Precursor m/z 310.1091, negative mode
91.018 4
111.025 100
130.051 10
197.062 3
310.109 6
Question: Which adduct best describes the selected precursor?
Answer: [M-H]-
Question: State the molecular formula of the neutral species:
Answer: C15H18FNO5
Question: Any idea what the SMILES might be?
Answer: O=C(O)C1COCCN1C(=O)CCCOc1ccc(F)cc1
Question: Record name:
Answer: 4-[4-(4-fluorophenoxy)butanoyl]morpholine-3-carboxylic acid
Question: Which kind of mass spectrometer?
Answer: Bruker timsTOF Pro 2
Question: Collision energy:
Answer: 20/40/60 eV combined
Question: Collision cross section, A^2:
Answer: 172.3
